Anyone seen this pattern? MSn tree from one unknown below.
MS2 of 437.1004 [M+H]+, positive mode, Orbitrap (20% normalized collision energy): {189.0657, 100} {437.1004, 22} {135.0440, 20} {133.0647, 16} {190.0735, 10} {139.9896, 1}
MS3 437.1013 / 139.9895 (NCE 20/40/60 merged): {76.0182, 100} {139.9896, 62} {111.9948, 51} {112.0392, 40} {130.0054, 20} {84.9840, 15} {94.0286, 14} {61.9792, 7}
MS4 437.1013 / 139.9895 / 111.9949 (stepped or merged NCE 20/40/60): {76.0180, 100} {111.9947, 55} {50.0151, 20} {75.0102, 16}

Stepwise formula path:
C22H18ClN4O4+, minus C16H15N3O3 gives C6H3ClNO+, minus CO gives C5H3ClN+
Q: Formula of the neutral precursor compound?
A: C22H17ClN4O4
Q: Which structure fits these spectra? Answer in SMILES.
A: COc1ccc(-c2nnc(COc3ccc(NC(=O)c4cccnc4Cl)cc3)o2)cc1
Q: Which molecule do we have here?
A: 2-CHLORO-N-(4-{[5-(4-METHOXYPHENYL)-1,3,4-OXADIAZOL-2-YL]METHOXY}PHENYL)PYRIDINE-3-CARBOXAMIDE
